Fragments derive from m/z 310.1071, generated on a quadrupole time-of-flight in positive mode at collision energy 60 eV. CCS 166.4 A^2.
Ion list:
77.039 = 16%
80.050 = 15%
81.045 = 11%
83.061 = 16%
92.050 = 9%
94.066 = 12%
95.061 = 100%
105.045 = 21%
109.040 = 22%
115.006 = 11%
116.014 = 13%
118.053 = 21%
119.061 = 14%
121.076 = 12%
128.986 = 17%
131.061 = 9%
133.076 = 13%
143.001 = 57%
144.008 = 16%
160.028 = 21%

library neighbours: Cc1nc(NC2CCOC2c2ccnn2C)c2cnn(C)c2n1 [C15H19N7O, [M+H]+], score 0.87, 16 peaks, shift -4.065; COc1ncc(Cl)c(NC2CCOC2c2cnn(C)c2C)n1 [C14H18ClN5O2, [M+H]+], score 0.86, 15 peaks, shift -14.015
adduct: [M+H]+
neutral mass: 309.0993
candidate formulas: C13H16ClN5O2 (+1.8 ppm), C16H20FNS2 (-7.4 ppm), C14H19N3OS2 (+9.3 ppm), C11H15ClF3N5 (+9.8 ppm); 48 CHNOPSFCl formulas within 10 ppm
formula: C13H16ClN5O2
smiles: COc1ncc(Cl)c(NC2CCOC2c2ccnn2C)n1
